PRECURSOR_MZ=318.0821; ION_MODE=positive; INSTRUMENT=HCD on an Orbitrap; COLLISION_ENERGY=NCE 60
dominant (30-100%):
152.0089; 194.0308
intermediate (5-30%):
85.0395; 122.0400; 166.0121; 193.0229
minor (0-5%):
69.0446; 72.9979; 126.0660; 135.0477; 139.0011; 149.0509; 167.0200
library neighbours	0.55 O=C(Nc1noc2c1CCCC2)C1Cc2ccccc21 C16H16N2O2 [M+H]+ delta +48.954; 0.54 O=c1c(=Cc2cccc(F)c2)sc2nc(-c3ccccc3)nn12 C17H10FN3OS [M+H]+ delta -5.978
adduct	[M+H]+
neutral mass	317.0747
formula	C14H12FN5OS
fragments	194.0308 C9H7FN2S+; 193.0229 C9H6FN2S+; 85.0395 C3H5N2O+
rdbe	11
class	Azoles / Thiazoles
smiles	CC(=NNc1nc(-c2ccc(F)cc2)cs1)c1nonc1C
